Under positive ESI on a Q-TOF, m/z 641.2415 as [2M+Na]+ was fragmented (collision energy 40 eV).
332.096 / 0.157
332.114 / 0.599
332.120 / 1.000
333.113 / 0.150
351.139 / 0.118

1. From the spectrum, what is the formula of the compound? C18H16FN3O
